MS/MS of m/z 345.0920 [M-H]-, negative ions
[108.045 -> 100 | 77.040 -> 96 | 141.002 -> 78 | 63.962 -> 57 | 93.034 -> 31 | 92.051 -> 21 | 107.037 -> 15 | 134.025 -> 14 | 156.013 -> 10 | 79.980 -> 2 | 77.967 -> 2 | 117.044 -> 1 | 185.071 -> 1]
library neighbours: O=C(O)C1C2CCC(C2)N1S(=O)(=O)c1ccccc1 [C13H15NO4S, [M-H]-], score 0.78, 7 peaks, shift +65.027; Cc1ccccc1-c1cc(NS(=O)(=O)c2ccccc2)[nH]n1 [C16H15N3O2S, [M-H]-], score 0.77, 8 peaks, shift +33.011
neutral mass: 346.0987
formula: C17H18N2O4S
precursor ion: C17H17N2O4S-
rdbe: 10
groups: amide, phenol, sulfonamide, benzene ring, pyrrolidine
smiles: O=C(Nc1ccccc1O)C1CCCN1S(=O)(=O)c1ccccc1
instrument: Bruker timsTOF Pro 2
collision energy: 60 eV
ccs: 172.1
